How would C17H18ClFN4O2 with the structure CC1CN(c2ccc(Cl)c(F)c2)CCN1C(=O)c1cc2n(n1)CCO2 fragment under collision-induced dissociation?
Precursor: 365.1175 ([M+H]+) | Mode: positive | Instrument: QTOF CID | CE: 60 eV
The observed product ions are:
Abundant: 137.0350. Less abundant: 136.0510. Low abundance: 68.0137.
